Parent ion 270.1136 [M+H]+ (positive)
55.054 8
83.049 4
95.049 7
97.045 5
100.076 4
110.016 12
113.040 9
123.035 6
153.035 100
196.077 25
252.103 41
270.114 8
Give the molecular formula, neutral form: C13H16FNO4. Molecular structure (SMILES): Fc1cc(OC)ccc1C(=O)NC(C)C(C)C(=O)O. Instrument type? Orbitrap ID-X. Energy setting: stepped or merged NCE 15/20/60.
